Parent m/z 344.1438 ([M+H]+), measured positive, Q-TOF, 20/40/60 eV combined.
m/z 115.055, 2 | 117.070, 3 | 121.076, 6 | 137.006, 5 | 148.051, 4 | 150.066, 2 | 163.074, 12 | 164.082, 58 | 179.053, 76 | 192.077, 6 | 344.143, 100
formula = C18H21N3O2S
fragments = 192.077 C9H10N3O2+; 179.053 C10H11OS+; 164.082 C8H10N3O+
rdbe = 10
smiles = CC1CCc2sc(C(=O)N3CCc4nn(C)c(=O)cc4C3)cc2C1
